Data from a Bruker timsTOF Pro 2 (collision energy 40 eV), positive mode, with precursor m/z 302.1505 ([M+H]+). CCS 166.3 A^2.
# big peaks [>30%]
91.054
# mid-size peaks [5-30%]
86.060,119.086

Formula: C16H19N3O3. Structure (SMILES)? c1nc(C2COCCN2C(=O)C(CC)c2ccccc2)no1.
